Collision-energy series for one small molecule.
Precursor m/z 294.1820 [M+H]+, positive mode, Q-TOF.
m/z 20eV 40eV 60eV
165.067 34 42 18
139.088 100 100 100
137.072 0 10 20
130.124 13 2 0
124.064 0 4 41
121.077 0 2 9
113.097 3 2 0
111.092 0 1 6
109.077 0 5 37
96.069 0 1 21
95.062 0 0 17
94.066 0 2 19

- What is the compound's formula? C15H23N3O3
- Structure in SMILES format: CCC(NC(=O)Nc1c(C)ccn(C)c1=O)C1CCCO1
- Any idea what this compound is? 1-(1,4-dimethyl-2-oxo-1,2-dihydropyridin-3-yl)-3-[1-(oxolan-2-yl)propyl]urea
